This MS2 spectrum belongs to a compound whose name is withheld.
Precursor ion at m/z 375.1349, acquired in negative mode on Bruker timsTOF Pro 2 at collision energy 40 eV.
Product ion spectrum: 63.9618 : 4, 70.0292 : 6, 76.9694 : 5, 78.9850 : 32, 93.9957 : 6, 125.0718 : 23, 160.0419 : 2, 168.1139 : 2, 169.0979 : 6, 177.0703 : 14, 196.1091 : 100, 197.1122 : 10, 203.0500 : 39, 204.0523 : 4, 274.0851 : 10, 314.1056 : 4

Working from [M+HCOO]-: M = 375.1349 - 44.9982 = 330.1367 Da.
Tolerance 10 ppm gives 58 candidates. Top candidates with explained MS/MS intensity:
C13H22N4O4S +1.6 ppm, 100%
C14H18N8S -2.5 ppm, 96%
C11H27N2O5PS -3.4 ppm, 96%
Fragment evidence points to C13H22N4O4S; deviation +1.6 ppm, 5 rings plus double bonds.
Peak-by-peak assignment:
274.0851 C10H16N3O4S-, loss of C4H7NO2
203.0500 C7H11N2O3S-, loss of C7H12N2O3
196.1091 C9H14N3O2-, loss of C5H9NO4S
177.0703 C6H13N2O2S-, loss of C8H10N2O4
125.0718 C6H9N2O-, loss of C8H14N2O5S
93.9957 CH4NO2S-, loss of C13H19N3O4
78.9850 CH3O2S-, loss of C13H20N4O4
Our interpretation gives 3-(3-ethyl-5-methyl-1,2-oxazol-4-yl)-1-(1-methanesulfonylpiperidin-3-yl)urea (C13H22N4O4S): CCc1noc(C)c1NC(=O)NC1CCCN(S(C)(=O)=O)C1
